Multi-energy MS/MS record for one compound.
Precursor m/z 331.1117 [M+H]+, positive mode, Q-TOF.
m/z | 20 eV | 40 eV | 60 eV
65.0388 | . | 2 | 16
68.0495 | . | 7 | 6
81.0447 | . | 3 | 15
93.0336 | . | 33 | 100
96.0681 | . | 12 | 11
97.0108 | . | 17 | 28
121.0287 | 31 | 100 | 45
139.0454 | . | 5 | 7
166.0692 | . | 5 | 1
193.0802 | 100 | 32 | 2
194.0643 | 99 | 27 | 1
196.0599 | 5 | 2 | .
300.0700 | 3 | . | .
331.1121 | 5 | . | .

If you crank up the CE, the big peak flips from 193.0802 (C10H13N2S+) to 93.0336 (C6H5O+).
- Which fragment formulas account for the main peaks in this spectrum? 194.0643 C10H12NOS+, 193.0802 C10H13N2S+, 121.0287 C7H5O2+, 97.0108 C5H5S+, 96.0681 C5H8N2+, 93.0336 C6H5O+, 65.0388 C5H5+
- Assigned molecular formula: C17H18N2O3S
- What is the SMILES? CN1C(=O)CCC(NC(=O)c2cccc(O)c2)C1c1cccs1
